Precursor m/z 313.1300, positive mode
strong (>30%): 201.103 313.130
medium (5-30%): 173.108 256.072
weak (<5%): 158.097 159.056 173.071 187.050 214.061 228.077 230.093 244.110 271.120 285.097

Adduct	[M+H]+
Neutral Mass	312.1222
Formula	C16H16N4O3
Groups	amide, lactam, pyridine
Smiles	O=C(NC1CC(=O)N(C2CC2)C1c1cccnc1)c1ccon1
Name	N-[(2S,3R)-1-cyclopropyl-5-oxo-2-(pyridin-3-yl)pyrrolidin-3-yl]-1,2-oxazole-3-carboxamide
Instrument	Bruker timsTOF Pro 2
Collision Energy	20 eV
Ccs	177.5
